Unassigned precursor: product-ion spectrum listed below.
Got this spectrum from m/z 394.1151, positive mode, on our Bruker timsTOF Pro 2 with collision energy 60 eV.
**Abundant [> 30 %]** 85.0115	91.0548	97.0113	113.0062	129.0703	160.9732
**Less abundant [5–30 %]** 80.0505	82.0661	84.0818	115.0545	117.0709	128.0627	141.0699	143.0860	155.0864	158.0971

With [M+H]+ as the ion type, we get M = 394.1151 - 1.0073 = 393.1078.
Candidates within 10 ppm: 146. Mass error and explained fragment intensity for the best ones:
C18H21FN3O2PS +0.5 ppm, 100%
C14H18F3N5O3S -1.1 ppm, 100%
C17H17F2N5O2S +1.8 ppm, 100%
C19H23NO4S2 +2.5 ppm, 100%
Candidate C19H23NO4S2 preferred (+2.5 ppm, RDBE 9); candidates such as C14H18F3N5O3S achieve the same coverage only with more heteroatom kinds.
Diagnostic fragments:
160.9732 C5H5O2S2+, loss of C14H19NO2
158.0971 C11H12N+, loss of C8H12O4S2
129.0703 C10H9+, loss of C9H15NO4S2
128.0627 C10H8+, loss of C9H16NO4S2
117.0709 C9H9+, loss of C10H15NO4S2
97.0113 C5H5S+, loss of C14H19NO4S
91.0548 C7H7+, loss of C12H17NO4S2; benzyl/tropylium
85.0115 C4H5S+, loss of C15H19NO4S
82.0661 C5H8N+, loss of C14H16O4S2
Rough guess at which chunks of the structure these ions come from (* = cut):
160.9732 *S(=O)(=O)c1sccc1C
97.0113 *c1sccc1C
91.0548 *C(*)c1ccccc1
85.0115 *c1ccsc1*
The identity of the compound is C(C(=O)O)C(c1ccccc1)C1CCN(S(=O)(=O)c2sccc2C)CC1, formula C19H23NO4S2.
